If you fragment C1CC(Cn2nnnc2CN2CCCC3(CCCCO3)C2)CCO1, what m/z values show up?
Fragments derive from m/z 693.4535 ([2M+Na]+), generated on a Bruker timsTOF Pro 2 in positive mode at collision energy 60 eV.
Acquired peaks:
(168.139, 26)  (190.121, 4)  (217.131, 3)  (358.222, 100)
